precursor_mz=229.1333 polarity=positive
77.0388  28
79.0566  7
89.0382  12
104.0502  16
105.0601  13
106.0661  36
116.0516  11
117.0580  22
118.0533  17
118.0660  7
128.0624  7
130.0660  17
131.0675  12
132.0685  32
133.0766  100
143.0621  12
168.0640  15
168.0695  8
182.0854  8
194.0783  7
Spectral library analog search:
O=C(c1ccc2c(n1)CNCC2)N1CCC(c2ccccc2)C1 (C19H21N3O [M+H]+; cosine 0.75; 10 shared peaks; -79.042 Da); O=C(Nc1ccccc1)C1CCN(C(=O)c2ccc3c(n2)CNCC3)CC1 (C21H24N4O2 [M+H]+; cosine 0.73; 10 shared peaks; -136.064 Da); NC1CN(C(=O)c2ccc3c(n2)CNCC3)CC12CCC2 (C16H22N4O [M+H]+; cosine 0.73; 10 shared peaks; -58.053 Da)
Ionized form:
[M+H-CH3OH]+
neutral_monoisotopic_mass:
260.1525
Suggest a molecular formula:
C15H20N2O2
Identify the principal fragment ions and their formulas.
133.0766 C8H9N2+, 132.0685 C8H8N2+, 130.0660 C9H8N+, 118.0533 C7H6N2+, 117.0580 C8H7N+, 106.0661 C7H8N+, 104.0502 C7H6N+, 77.0388 C6H5+
Give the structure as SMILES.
COC1(CC(=O)Nc2ccc3c(c2)CCN3)CCC1
MS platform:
Bruker timsTOF Pro 2
Energy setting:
60 eV
CCS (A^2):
155.0
